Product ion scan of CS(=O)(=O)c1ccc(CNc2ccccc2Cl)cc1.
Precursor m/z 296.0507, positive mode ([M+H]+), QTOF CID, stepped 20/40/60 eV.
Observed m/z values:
  77.039 | 143
  79.055 | 25
  107.050 | 1000
  127.019 | 23
  169.032 | 228
  296.051 | 27
